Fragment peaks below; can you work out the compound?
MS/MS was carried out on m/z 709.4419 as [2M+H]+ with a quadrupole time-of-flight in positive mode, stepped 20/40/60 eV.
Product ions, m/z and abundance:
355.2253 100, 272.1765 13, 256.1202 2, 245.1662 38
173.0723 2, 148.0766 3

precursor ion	C38H53N12O2+
fragments	355.2253 C19H27N6O+; 245.1662 C15H21N2O+; 148.0766 C9H10NO+
formula	C19H26N6O
groups	amide, aniline nitrogen, benzene ring, piperidine
smiles	n1(C2CC2)nnnc1CNc1ccc(C(=O)N2CCCC(C)C2)cc1C
